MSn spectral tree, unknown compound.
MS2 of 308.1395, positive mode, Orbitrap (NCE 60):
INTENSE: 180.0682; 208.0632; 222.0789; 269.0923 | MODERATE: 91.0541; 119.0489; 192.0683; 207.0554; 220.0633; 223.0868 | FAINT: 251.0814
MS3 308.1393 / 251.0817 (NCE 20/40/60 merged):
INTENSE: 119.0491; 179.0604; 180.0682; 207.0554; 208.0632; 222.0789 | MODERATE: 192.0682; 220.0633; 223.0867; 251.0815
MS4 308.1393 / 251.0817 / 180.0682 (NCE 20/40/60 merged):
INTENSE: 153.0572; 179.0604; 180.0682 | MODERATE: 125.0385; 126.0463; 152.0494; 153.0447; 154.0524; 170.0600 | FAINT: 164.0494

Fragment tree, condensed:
C18H18N3O2+, minus C3H7N gives C15H11N2O2+, minus C3H3O2 gives C12H8N2+
Question: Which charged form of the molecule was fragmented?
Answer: [M+H]+
Question: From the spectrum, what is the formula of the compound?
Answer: C18H17N3O2
Question: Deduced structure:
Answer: COc1ccc(-c2c(C(=O)NC3CC3)nc3ccccn23)cc1
